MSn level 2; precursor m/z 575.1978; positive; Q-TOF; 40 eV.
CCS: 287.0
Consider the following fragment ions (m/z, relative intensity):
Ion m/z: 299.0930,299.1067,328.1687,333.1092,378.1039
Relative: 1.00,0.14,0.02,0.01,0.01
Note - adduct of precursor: [2M+Na]+
Which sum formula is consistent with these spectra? C13H16N4OS
